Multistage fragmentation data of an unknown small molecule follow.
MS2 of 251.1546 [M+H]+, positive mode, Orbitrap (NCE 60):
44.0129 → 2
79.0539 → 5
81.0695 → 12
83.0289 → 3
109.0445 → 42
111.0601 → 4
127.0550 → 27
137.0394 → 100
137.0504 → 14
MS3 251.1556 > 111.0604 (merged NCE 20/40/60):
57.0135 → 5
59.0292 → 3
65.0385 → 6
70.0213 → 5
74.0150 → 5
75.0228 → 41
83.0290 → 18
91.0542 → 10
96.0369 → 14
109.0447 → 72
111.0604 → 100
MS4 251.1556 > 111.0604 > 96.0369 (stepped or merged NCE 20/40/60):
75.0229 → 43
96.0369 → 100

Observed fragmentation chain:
C14H20FN2O+ -(C7H12N2O)-> C7H8F+ -(CH3)-> C6H5F+
Determine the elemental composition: C14H19FN2O. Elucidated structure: Cc1cc(F)cc(C(=O)NC2CCCC2CN)c1.
